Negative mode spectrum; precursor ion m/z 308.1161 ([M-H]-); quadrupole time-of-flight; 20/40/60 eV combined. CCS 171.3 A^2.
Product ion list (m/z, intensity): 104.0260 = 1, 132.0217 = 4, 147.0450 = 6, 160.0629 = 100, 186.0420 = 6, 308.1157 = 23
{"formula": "C16H15N5O2", "smiles": "c1cc(CC(=O)Nc2nnc(-c3ccccn3)[nH]2)cc(OC)c1"}
